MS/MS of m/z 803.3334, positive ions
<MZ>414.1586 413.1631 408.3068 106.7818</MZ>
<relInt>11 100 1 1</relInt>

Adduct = [2M+Na]+
Neutral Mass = 390.1726
Formula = C19H26N4O3S
Instrument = Bruker timsTOF Pro 2
Collision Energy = 20 eV
Ccs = 289.6
